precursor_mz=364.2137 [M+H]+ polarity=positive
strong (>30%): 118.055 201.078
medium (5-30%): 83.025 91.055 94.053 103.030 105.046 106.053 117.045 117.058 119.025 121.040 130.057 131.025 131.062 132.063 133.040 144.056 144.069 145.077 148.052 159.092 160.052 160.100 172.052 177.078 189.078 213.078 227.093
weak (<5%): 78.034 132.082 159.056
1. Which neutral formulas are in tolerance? C21H25N5O (+1.4 ppm), C20H30ClN3O (-3.6 ppm), C13H29F4N5S (-4.3 ppm); 32 CHNOPSFCl formulas within 10 ppm
2. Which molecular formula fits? C21H25N5O
3. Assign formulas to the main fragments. 201.078 C10H9N4O+; 160.100 C10H12N2+; 160.052 C8H6N3O+
4. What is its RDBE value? 12
5. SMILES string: Cc1noc(-c2cccnc2NCC(C2CC2)N(C)Cc2ccccc2)n1
6. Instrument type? Bruker timsTOF Pro 2
7. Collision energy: 60 eV
8. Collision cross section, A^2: 191.0
